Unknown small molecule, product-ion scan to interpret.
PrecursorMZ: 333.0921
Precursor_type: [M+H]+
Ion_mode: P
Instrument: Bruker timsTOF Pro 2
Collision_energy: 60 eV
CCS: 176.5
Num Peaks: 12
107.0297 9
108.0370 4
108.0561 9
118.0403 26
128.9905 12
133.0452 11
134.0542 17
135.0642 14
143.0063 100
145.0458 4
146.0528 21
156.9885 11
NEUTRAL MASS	332.0840
PRECURSOR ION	C16H15ClFN4O+
FRAGMENTS	146.0528 C10H7F+; 143.0063 C7H5ClF+; 134.0542 C9H7F+; 133.0452 C9H6F+; 128.9905 C6H3ClF+; 118.0403 C6H4N3+; 108.0370 C7H5F+; 107.0297 C7H4F+
FORMULA	C16H14ClFN4O
RDBE	11
GROUPS	benzene ring; pyrimidine; aryl fluoride; aryl chloride
SMILES	Fc1cc(C2OCCC2Nc2ncnc3[nH]ccc23)ccc1Cl
